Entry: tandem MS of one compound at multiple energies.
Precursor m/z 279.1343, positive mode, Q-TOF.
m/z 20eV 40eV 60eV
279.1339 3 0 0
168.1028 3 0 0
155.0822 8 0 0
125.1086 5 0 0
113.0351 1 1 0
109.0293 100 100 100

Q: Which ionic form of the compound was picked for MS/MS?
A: [M+H]+
Q: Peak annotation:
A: 109.0293 C6H5O2+
Q: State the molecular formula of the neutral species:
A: C14H18N2O4
Q: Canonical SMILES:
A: CCCN(C(=O)c1ccc(C)o1)C1CC(=O)N(C)C1=O
